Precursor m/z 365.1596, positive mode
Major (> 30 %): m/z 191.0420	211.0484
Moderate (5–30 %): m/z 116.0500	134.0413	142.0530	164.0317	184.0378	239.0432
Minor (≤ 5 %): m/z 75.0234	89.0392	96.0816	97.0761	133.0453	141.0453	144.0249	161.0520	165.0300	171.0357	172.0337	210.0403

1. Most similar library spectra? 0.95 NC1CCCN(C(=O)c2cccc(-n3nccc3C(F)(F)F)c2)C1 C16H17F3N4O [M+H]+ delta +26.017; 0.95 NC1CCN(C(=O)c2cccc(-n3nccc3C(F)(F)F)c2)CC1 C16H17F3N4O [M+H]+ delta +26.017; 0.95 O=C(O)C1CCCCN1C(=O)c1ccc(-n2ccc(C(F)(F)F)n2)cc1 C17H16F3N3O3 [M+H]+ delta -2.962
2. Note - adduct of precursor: [M+H]+
3. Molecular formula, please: C18H19F3N4O
4. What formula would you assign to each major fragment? 239.0432 C11H6F3N2O+; 211.0484 C10H6F3N2+; 191.0420 C10H5F2N2+; 171.0357 C10H4FN2+; 142.0530 C9H6N2+; 116.0500 C8H6N+
5. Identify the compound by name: 1-(3-{octahydropyrrolo[1,2-a]pyrazine-2-carbonyl}phenyl)-5-(trifluoromethyl)-1H-pyrazole
6. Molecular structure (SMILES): O=C(c1cccc(-n2nccc2C(F)(F)F)c1)N1CCN2CCCC2C1
7. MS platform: Bruker timsTOF Pro 2
8. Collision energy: 60 eV
9. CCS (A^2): 184.4
